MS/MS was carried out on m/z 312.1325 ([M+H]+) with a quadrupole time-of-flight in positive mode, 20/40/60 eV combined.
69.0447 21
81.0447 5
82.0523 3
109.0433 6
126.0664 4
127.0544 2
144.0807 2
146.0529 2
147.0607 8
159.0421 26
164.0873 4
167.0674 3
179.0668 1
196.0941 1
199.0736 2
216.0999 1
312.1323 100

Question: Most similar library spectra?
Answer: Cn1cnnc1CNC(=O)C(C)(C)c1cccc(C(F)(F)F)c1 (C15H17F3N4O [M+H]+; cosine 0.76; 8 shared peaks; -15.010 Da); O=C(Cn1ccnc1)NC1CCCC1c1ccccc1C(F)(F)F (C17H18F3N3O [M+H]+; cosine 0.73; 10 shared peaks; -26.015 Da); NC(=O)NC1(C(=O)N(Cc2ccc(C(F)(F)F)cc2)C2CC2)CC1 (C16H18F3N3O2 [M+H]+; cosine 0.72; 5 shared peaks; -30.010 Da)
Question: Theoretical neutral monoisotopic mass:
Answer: 311.1245
Question: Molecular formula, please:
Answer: C15H16F3N3O
Question: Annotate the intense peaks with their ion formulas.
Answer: 159.0421 C8H6F3+, 147.0607 C10H8F+, 69.0447 C3H5N2+
Question: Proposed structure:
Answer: n1ccn(CC(=O)NC(C)Cc2ccccc2C(F)(F)F)c1
Question: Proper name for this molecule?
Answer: 2-(1H-imidazol-1-yl)-N-{1-[2-(trifluoromethyl)phenyl]propan-2-yl}acetamide
